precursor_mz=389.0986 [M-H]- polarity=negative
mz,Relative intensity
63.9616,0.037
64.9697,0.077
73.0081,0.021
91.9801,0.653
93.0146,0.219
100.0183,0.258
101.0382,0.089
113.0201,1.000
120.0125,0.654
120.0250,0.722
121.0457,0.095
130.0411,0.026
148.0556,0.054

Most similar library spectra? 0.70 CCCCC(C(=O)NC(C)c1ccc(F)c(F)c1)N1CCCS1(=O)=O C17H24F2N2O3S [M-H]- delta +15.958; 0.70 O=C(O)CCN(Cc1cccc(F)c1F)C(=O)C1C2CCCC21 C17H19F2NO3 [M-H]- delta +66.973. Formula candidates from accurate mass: C16H20F2N2O5S (-0.6 ppm), C9H15ClF4N10O (+1.0 ppm), C18H18F4O5 (-8.1 ppm); 172 CHNOPSFCl formulas within 10 ppm. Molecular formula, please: C16H20F2N2O5S. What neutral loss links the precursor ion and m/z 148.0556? C7H12FNO5S. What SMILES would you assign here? O=C(O)CCN(Cc1cccc(F)c1F)C(=O)CCN1CCCS1(=O)=O. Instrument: Bruker timsTOF Pro 2. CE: 60 eV. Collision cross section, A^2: 192.9.
